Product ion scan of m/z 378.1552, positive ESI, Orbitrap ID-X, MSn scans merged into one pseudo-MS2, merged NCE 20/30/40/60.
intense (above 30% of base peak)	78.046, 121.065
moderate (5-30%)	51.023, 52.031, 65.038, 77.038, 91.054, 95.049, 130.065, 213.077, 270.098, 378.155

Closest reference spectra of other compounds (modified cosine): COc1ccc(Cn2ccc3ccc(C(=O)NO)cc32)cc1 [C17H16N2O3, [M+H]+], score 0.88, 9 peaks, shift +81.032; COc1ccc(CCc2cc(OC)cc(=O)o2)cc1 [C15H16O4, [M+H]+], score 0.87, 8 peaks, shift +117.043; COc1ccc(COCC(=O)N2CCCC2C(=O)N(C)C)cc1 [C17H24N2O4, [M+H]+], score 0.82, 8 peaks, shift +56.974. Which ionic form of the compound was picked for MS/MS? [M+H]+. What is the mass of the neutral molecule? 377.1488. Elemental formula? C20H19N5O3. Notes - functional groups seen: methoxy, aniline nitrogen, benzene ring, pyrazole, pyrimidine. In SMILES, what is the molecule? COc1ccc(Cn2c(=O)n(C)c(=O)c3c(Nc4ccccc4)[nH]nc32)cc1.
